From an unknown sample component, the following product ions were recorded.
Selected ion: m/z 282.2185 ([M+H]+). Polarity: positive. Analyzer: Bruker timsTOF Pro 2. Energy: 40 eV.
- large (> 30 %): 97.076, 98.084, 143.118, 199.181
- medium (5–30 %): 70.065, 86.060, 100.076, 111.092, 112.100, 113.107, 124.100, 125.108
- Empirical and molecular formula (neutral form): C15H27N3O2
- Any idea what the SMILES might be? Cc1cc(CN2CCN(CC(O)C(C)(C)C)CC2)no1
